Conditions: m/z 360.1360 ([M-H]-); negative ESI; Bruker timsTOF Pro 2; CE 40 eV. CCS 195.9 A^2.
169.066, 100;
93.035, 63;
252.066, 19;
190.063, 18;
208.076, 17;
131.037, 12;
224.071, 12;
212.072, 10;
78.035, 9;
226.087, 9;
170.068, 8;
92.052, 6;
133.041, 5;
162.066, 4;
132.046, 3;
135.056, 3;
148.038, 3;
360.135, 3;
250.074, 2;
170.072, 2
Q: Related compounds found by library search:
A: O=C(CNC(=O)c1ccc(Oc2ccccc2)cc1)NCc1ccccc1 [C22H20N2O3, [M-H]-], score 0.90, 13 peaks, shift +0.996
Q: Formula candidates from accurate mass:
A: C21H19N3O3 (+1.8 ppm), C19H24NO4P (-2.8 ppm), C14H24N3O6P (+8.3 ppm); 81 CHNOPSFCl formulas within 10 ppm
Q: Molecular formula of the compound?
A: C21H19N3O3
Q: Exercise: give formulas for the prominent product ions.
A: 252.066 C15H10NO3-, 224.071 C14H10NO2-, 212.072 C13H10NO2-, 208.076 C14H10NO-, 190.063 C9H8N3O2-, 169.066 C12H9O-, 131.037 C8H5NO-, 93.035 C6H5O-
Q: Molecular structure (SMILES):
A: O=C(CNC(=O)c1ccc(Oc2ccccc2)cc1)NCc1ccncc1
